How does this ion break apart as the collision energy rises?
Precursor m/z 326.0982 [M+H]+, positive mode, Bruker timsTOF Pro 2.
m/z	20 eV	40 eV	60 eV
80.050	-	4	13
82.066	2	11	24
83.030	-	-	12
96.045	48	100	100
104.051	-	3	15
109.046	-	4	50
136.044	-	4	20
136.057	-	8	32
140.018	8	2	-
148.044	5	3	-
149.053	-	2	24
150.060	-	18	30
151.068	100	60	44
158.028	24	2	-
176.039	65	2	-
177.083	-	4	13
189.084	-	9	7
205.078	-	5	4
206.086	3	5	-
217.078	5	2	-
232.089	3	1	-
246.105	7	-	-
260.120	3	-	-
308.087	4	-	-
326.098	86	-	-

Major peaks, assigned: 177.083 C10H10FN2+; 151.068 C8H8FN2+; 150.060 C5H12NO2S+; 149.053 C8H6FN2+; 136.044 C4H10NO2S+; 109.046 C7H6F+; 82.066 C5H8N+. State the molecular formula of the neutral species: C14H16FN3O3S. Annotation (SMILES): Cc1ccc(-c2noc(CC3CNCCS3(=O)=O)n2)c(F)c1. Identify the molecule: 2-{[3-(2-fluoro-4-methylphenyl)-1,2,4-oxadiazol-5-yl]methyl}-1lambda6-thiomorpholine-1,1-dione.
